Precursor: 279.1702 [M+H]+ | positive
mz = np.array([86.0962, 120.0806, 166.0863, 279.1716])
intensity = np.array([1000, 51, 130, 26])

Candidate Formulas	C15H22N2O3 (-0.4 ppm), C10H23ClN6O (+2.6 ppm), C8H22N8OS (-2.9 ppm), C9H23N6O2P (+3.3 ppm), C12H23FN2O4 (-4.5 ppm); 6 CHNOPSFCl formulas within 5 ppm
Formula	C15H22N2O3
Fragments	166.0863 C9H12NO2+, 120.0806 C8H10N+, 86.0962 C5H12N+
Diagnostic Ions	120.0806 = phenylalanine immonium; 86.0962 = leucine/isoleucine immonium
Smiles	c1ccc(CC(NC(=O)C(N)CC(C)C)C(=O)O)cc1
Name	H-leu-phe-oh
Instrument	Orbitrap ID-X
Collision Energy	20% (normalized)
